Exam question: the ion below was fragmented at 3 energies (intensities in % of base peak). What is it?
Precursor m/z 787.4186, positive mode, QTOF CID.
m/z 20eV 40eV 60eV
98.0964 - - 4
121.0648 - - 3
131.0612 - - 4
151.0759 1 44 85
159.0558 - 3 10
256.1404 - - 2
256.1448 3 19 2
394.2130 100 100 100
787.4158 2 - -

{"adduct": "[2M+H]+", "fragments": "394.2130 C23H28N3O3+; 256.1448 C15H18N3O+; 159.0558 C9H7N2O+; 151.0759 C9H11O2+", "formula": "C23H27N3O3", "smiles": "COc1ccc(CN(CC2CCC2)C(=O)Cc2c[nH]c3ncccc23)c(OC)c1"}
